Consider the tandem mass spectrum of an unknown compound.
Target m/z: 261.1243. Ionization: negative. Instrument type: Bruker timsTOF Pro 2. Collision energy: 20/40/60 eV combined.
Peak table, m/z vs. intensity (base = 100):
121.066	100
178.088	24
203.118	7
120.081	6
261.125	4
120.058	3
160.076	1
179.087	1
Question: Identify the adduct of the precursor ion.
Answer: [M-H]-
Question: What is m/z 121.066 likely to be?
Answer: C8H9O-
Question: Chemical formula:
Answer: C14H18N2O3
Question: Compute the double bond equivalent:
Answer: 7
Question: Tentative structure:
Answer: C1NC(=O)CC1NC(=O)COc1c(C)cccc1C
